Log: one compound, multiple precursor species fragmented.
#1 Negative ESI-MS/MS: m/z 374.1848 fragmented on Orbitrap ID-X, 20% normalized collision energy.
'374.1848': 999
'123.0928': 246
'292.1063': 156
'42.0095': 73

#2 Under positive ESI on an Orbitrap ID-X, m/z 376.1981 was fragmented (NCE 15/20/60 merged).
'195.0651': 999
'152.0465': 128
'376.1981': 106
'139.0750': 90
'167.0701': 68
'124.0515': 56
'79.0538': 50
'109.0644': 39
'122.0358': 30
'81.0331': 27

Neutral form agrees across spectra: 375.1921 from 374.1848 as [M-H]-; 375.1908 from 376.1981 as [M+H]+.
1. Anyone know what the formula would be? C18H25N5O4
2. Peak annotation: from the [M+H]+ precursor, 195.0651 C10H11O4+; 167.0701 C9H11O3+; 139.0750 C8H11O2+; 109.0644 C7H9O+
3. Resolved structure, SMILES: COc1cc(C(=O)NCc2nnnn2C2CCCCC2)cc(OC)c1OC
